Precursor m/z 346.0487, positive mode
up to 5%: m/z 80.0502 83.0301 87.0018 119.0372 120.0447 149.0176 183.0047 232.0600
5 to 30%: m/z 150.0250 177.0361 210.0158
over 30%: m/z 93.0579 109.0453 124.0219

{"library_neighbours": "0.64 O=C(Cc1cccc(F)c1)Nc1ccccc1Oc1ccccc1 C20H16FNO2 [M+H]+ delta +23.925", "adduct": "[M+H]+", "neutral_mass": "345.0406", "candidate_formulas": "C10H9ClF5N5O (-0.4 ppm), C8H14ClF2N7S2 (+1.6 ppm), C16H12FN3OS2 (+2.4 ppm), C7H16Cl2F3N5OS (+2.8 ppm); 108 CHNOPSFCl formulas within 10 ppm", "formula": "C16H12FN3OS2", "fragments": "210.0158 C8H8N3S2+; 124.0219 C6H6NS+; 109.0453 C7H6F+", "smiles": "O=C(Cc1ccc(F)cc1)Nc1ccc(Sc2nncs2)cc1", "instrument": "Bruker timsTOF Pro 2", "collision_energy": "40 eV", "ccs": "186.3"}
